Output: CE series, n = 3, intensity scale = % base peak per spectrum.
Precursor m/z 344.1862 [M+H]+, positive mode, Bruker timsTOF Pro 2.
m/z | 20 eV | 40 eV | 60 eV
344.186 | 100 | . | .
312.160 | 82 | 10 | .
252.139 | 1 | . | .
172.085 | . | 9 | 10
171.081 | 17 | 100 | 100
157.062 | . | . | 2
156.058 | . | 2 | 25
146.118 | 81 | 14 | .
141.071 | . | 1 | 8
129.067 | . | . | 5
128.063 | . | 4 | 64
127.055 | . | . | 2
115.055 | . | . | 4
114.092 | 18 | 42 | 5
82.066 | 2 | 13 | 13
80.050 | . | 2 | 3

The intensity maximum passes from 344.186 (C20H26NO4+) at low energy to 171.081 (C12H11O+) at high energy.
1. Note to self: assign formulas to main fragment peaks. 312.160 C19H22NO3+; 171.081 C12H11O+; 156.058 C11H8O+; 146.118 C7H16NO2+; 128.063 C10H8+; 114.092 C6H12NO+; 82.066 C5H8N+
2. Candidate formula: C20H25NO4
3. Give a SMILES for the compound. COCC1CC(OC)CN1C(=O)Cc1cccc2ccc(OC)cc12
